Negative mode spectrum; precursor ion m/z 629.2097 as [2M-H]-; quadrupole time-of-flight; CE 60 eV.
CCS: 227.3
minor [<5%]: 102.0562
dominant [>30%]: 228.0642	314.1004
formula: C15H16F3NO3
smiles: CC(CNC(=O)C1CC1c1ccc(C(F)(F)F)cc1)C(=O)O
name: 2-methyl-3-({2-[4-(trifluoromethyl)phenyl]cyclopropyl}formamido)propanoic acid
